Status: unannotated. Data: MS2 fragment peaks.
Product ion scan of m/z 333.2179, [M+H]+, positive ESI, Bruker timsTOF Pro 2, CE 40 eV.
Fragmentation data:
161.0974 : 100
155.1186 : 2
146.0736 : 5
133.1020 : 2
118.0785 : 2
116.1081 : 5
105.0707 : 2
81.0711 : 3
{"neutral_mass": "332.2100", "fragments": "161.0974 C11H13O+, 146.0736 C10H10O+, 116.1081 C6H14NO+", "formula": "C19H28N2O3", "rdbe": "7", "groups": "amide; alcohol; benzene ring", "smiles": "CC(C)(C)c1ccc(C(=O)NCC(=O)NC2CCCC2CO)cc1"}
